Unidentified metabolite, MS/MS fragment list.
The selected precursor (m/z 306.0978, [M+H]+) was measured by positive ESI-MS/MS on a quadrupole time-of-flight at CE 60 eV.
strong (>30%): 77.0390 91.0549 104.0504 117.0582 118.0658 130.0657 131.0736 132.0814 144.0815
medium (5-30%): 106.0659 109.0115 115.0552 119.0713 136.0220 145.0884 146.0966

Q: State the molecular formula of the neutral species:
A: C13H17F2NO3S
Q: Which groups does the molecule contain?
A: aniline nitrogen, benzene ring, morpholine
Q: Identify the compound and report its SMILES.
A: O=S(=O)(c1ccccc1N1CCOC(C)(C)C1)C(F)F
